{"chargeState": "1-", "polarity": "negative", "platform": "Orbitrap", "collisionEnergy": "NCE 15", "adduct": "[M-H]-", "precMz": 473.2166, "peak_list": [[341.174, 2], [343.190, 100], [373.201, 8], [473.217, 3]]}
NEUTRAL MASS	474.2254
CANDIDATE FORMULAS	C22H35F5O3S (+2.5 ppm), C26H34O8 (-3.1 ppm), C25H41Cl2O2P (+3.7 ppm), C22H31ClN8O2 (-4.2 ppm), C24H34ClF3N2O2 (-4.7 ppm); 101 CHNOPSFCl formulas within 5 ppm
FORMULA	C26H34O8
FRAGMENTS	373.201 C22H29O5-, 343.190 C21H27O4-
SMILES	CC1CC2C(C(O)CC3(C)C2CCC3(O)C(=O)COC(=O)CCC(=O)O)C2(C)C=CC(=O)C=C12
NAME	Methylprednisolone hemisuccinate
